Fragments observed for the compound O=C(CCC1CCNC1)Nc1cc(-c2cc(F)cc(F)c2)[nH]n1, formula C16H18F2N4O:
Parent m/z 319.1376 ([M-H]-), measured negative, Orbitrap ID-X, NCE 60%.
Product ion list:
1) (194.0537; 100) "C9H6F2N3-"
2) (139.0365; 6)
3) (119.0301; 3)
